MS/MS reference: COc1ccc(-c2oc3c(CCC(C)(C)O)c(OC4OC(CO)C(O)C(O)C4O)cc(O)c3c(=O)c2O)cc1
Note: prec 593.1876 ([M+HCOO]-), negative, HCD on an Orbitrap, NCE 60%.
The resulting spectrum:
177.018,3 297.039,13 [C16H9O6-] 298.047,2 [C16H10O6-] 311.055,46 [C17H11O6-] 312.063,15 [C17H12O6-] 355.081,4 [C19H15O7-] 367.118,2 [C21H19O6-] 369.097,5 [C20H17O7-] 370.105,71 [C20H18O7-] 385.128,100 [C21H21O7-]
